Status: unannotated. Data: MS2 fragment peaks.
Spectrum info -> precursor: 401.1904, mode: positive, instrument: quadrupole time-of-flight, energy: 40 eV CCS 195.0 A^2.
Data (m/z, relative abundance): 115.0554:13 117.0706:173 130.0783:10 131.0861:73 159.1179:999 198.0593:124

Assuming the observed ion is [M+H]+, M is 401.1904 - 1.0073 = 400.1831 Da.
formula_candidates=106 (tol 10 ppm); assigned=C22H28N2O3S; error=+2.6 ppm; rdbe=10
Assigned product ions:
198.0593 C9H12NO2S+, loss of C13H17NO
159.1179 C12H15+, loss of C10H14N2O3S
131.0861 C10H11+, loss of C12H18N2O3S
117.0706 C9H9+, loss of C13H20N2O3S
Observed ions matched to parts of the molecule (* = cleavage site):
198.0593 *CNc1cc(S(C)(=O)=O)ccc1C
159.1179 *C(C)c1ccc2c(c1)CCCC2
131.0861 *c1ccc2c(c1)CCCC2
Compound: Cc1ccc(S(C)(=O)=O)cc1NCC(=O)NC(C)c1ccc2c(c1)CCCC2; Formula: C22H28N2O3S
